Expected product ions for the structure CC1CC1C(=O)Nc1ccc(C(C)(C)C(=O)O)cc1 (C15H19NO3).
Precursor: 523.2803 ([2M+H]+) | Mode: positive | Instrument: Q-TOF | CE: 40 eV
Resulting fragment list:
idx          peak_mz      height
======================================
1            262.1447     100
2            216.1395     15
3            206.0816     4
4            176.1079     2
5            120.0460     2
Ion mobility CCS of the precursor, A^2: 222.1
